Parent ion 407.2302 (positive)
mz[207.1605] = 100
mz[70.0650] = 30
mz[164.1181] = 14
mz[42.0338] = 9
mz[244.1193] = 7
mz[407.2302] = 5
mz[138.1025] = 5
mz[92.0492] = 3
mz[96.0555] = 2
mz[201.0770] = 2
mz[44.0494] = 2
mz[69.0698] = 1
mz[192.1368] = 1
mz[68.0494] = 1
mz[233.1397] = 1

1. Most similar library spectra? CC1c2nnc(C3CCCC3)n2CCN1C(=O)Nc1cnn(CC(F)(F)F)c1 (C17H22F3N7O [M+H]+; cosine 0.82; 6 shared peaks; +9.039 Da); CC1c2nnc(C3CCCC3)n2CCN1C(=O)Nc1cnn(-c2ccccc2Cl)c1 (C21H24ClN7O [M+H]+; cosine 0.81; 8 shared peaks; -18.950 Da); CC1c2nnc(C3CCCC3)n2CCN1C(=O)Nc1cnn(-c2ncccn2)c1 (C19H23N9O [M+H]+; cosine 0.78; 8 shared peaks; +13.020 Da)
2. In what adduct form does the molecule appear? [M+H]+
3. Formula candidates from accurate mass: C21H26N8O (-0.1 ppm), C25H33ClF2 (-2.4 ppm), C19H31N6O2P (-4.2 ppm); 32 CHNOPSFCl formulas within 5 ppm
4. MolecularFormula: C21H26N8O
5. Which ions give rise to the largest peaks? 244.1193 C12H14N5O+, 207.1605 C11H19N4+, 164.1181 C9H14N3+, 70.0650 C4H8N+, 42.0338 C2H4N+
6. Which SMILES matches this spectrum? CC1c2nnc(C3CCCC3)n2CCN1C(=O)Nc1ccn(Cc2ccncc2)n1
7. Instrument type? Orbitrap ID-X, MSn scans merged into one pseudo-MS2
8. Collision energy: merged NCE 20/30/40/60
